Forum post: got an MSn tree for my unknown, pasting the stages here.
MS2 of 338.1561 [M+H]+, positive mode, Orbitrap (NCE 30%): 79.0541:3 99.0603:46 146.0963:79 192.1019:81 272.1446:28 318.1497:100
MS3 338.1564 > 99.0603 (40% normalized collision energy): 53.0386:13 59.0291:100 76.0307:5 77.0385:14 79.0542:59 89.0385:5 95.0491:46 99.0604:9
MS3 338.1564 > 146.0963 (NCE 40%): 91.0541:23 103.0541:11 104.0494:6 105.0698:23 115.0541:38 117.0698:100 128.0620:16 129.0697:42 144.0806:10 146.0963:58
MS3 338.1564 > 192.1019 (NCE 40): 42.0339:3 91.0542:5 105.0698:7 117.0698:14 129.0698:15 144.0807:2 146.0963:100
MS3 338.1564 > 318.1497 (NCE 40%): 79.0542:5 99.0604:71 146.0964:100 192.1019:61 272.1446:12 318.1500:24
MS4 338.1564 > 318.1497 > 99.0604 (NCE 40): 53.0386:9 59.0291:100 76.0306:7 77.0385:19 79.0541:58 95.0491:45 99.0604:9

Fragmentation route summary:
C18H22F2NO3+ -(C12H14FNO3)-> C6H8F+
C18H22F2NO3+ -(C8H10F2O3)-> C10H12N+
C18H22F2NO3+ -(C7H8F2O)-> C11H14NO2+
C18H22F2NO3+ -(FH)-> C18H21FNO3+ -(C12H13NO3)-> C6H8F+
{"formula": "C18H21F2NO3", "smiles": "O=C(C1CCC(F)(F)CC1)N1CCC(C(=O)O)(c2ccccc2)C1"}
